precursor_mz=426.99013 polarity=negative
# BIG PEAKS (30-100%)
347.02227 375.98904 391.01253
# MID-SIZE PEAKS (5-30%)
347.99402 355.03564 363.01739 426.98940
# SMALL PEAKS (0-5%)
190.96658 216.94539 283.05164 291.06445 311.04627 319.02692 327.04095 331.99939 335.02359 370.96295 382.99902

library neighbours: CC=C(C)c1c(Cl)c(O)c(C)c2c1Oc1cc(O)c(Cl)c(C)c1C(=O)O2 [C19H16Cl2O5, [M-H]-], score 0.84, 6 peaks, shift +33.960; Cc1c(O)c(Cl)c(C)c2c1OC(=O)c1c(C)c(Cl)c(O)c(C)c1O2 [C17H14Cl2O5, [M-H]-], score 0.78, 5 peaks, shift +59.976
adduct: [M-H]-
neutral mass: 427.9985
formula: C19H15Cl3O5
neutral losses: ClH (hydrogen chloride) to 391.01253
rdbe: 11
np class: Polyketides / Aromatic polyketides / Depsidones
groups: lactone; phenol; benzene ring; aryl chloride
smiles: CC=C(C)c1c(Cl)c(O)c(C)c2c1Oc1c(Cl)c(O)c(Cl)c(C)c1C(=O)O2
name: Ustin
main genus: Aspergillus
instrument: Orbitrap ID-X
collision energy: NCE 30
